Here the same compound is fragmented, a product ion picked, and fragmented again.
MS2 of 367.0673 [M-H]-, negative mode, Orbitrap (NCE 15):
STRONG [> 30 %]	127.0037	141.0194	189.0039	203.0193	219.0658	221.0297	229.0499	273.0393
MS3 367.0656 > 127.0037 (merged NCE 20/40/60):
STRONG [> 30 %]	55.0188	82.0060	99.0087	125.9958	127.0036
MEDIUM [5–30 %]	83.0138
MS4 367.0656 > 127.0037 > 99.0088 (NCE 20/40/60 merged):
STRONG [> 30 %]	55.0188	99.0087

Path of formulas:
C16H15O10- -(C11H12O6)-> C5H3O4- -(CO)-> C4H3O3-
{"formula": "C16H16O10", "smiles": "COC(=O)C(O)(CC(=O)O)C(OC(=O)C=Cc1ccc(O)cc1)C(=O)O"}
